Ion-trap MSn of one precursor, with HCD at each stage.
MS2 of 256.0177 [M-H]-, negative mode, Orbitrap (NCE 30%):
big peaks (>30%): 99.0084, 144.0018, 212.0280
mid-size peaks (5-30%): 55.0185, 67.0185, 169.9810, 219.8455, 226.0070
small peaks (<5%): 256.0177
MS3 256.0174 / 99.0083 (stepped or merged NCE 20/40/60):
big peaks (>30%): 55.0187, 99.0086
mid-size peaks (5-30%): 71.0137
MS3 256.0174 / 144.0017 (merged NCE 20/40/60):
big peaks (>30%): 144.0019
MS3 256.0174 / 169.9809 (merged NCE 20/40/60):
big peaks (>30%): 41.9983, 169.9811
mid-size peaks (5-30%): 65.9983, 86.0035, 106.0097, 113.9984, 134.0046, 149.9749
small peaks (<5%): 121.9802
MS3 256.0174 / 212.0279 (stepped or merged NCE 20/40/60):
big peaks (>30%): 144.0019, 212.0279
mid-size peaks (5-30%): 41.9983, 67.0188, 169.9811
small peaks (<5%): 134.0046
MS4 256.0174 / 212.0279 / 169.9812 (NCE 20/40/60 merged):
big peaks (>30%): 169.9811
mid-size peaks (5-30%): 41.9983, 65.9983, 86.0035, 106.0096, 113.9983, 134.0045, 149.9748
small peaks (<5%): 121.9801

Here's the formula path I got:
C11H8ClFNO3-, minus C7H5ClFN gives C4H3O3-
C11H8ClFNO3-, minus C5H4O3 gives C6H4ClFN-
C11H8ClFNO3-, minus C4H6O2 gives C7H2ClFNO-
C11H8ClFNO3-, minus CO2 gives C10H8ClFNO-, minus C3H6 gives C7H2ClFNO-
{"formula": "C11H9ClFNO3", "smiles": "O=C(O)C1CC(=O)N(c2ccc(Cl)c(F)c2)C1"}
